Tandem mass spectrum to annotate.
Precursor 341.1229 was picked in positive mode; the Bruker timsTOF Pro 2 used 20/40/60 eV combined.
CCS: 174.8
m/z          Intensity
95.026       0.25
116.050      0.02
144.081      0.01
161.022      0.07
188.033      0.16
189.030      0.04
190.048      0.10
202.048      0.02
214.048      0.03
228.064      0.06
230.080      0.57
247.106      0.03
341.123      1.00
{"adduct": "[M+H]+", "formula": "C15H15F3N4O2", "groups": "amide, aniline nitrogen, benzene ring, pyrrolidine, pyrazole, trifluoromethyl", "smiles": "O=C(NC1CCN(c2cccc(OC(F)(F)F)c2)C1)c1cc[nH]n1"}
